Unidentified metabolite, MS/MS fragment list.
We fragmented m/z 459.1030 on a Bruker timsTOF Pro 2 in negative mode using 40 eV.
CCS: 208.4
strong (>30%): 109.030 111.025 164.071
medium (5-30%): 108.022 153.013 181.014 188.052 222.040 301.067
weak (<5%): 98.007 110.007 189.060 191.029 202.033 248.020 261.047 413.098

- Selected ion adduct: [M+HCOO]-
- Which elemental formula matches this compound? C21H19FN2O4S
- Substructure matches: amide; benzene ring; thiazole; aryl fluoride
- What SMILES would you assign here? O=C(Cc1csc(COc2ccc(F)cc2)n1)NCC1COc2ccccc2O1
